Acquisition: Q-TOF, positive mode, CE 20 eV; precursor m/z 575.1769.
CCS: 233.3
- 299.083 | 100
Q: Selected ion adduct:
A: [2M+Na]+
Q: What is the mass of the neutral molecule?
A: 276.0932
Q: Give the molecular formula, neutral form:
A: C14H16N2O2S
Q: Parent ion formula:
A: C28H32N4NaO4S2+
